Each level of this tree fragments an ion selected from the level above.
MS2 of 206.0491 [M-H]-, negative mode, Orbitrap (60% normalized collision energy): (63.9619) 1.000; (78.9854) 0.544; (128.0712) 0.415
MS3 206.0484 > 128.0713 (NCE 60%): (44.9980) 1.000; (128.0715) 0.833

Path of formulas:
C7H12NO4S- -(CH2O2S)-> C6H10NO2-
Deduce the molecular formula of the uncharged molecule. C7H13NO4S. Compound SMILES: C1(C(=O)O)CCCCN1S(C)(=O)=O.
